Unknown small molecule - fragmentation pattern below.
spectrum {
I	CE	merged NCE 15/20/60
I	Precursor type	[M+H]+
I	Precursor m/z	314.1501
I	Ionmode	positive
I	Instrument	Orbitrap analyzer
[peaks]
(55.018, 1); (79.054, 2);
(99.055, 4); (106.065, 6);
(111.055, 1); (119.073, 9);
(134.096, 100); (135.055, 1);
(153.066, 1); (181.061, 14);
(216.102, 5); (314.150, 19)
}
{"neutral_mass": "313.1426", "precursor_ion": "C17H20N3O3+", "fragments": "216.102 C13H14NO2+; 181.061 C8H9N2O3+; 134.096 C9H12N+; 119.073 C8H9N+; 106.065 C7H8N+", "formula": "C17H19N3O3", "rdbe": "10", "groups": "amide; lactam; benzene ring", "smiles": "CCc1ccc(N2CC(C(=O)Nc3cc(C)on3)CC2=O)cc1"}
